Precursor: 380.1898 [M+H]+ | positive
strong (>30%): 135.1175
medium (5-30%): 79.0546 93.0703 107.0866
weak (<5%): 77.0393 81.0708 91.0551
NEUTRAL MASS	379.1817
FORMULA	C20H29NO4S
FRAGMENTS	135.1175 C10H15+, 107.0866 C8H11+, 93.0703 C7H9+
GROUPS	methoxy, sulfonamide, benzene ring
SMILES	COc1ccc(C)cc1S(=O)(=O)NCCOC12CC3CC(CC(C3)C1)C2
INSTRUMENT	Bruker timsTOF Pro 2
COLLISION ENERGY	60 eV
CCS	191.2
